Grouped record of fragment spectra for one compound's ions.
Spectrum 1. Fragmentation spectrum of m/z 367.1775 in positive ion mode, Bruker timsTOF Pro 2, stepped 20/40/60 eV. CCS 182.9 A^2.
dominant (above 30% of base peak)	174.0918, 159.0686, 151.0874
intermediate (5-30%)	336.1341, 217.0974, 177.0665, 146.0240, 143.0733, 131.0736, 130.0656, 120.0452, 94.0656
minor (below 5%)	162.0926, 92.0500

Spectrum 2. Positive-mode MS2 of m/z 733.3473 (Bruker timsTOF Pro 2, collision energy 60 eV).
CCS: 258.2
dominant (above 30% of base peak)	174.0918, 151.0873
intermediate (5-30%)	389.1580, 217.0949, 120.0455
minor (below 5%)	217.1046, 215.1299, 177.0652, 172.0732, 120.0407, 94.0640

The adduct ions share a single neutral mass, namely 366.1702 from 367.1775 as [M+H]+, 366.1700 from 733.3473 as [2M+H]+.
- Write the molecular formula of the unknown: C20H22N4O3
- Major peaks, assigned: from the [M+H]+ precursor, 217.0974 C12H13N2O2+, 174.0918 C11H12NO+, 151.0874 C8H11N2O+, 131.0736 C9H9N+, 120.0452 C7H6NO+
- Can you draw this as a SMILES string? CNC(=O)c1ccc(NC(=O)NCCc2c[nH]c3ccc(OC)cc23)cc1
- So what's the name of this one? 4-({[2-(5-methoxy-1H-indol-3-yl)ethyl]carbamoyl}amino)-N-methylbenzamide
